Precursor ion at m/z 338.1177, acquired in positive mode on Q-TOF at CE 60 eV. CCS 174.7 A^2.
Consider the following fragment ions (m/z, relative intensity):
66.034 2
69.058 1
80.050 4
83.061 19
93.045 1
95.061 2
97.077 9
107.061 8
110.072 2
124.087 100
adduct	[M+H]+
formula	C15H19N3O4S
smiles	COC(=O)c1cccc(S(=O)(=O)Nc2c(C)c(C)nn2C)c1C
